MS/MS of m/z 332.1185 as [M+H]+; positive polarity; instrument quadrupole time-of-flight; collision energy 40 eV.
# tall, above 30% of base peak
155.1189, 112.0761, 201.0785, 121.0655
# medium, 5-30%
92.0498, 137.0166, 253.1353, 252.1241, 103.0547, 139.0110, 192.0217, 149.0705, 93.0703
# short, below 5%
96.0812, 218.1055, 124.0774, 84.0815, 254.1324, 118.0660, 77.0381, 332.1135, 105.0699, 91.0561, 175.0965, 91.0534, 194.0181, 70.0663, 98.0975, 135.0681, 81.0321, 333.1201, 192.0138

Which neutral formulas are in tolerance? C15H23ClNO3P (+2.5 ppm), C15H17N5O2S (+2.8 ppm), C10H17F4N5OS (+6.7 ppm), C20H17N3S (-9.3 ppm); 59 CHNOPSFCl formulas within 10 ppm. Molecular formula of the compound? C15H17N5O2S. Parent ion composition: C15H18N5O2S+. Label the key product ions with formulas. 252.1241 C14H14N5+; 103.0547 C8H7+; 93.0703 C7H9+. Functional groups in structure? sulfone, benzene ring. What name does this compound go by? N-[(4-methanesulfonyl-3-methylphenyl)methyl]-3-methyl-[1,2,4]triazolo[4,3-b]pyridazin-6-amine. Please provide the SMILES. Cc1cc(CNc2ccc3nnc(C)n3n2)ccc1S(C)(=O)=O.
